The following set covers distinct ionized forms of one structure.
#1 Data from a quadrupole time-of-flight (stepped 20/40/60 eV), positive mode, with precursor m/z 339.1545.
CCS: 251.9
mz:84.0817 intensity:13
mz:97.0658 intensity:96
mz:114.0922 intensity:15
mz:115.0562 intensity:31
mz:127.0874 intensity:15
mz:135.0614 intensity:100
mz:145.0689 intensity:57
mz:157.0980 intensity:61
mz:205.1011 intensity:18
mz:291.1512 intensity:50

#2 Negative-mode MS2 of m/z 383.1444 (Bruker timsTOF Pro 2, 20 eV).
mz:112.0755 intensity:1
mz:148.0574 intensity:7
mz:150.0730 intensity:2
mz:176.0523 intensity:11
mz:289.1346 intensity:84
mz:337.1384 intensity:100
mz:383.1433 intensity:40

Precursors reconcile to 338.1472 from 339.1545 as [M+H]+; 338.1462 from 383.1444 as [M+HCOO]-.
Assigned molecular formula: C17H23FN2O2S. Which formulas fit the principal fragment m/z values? from the [M+HCOO]- precursor, 337.1384 C17H22FN2O2S-, 289.1346 C16H18FN2O2-, 176.0523 C10H7FNO-, 148.0574 C9H7FN-. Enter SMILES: CSC1(CNC(=O)NC2CCc3ccc(F)cc32)CCOCC1.
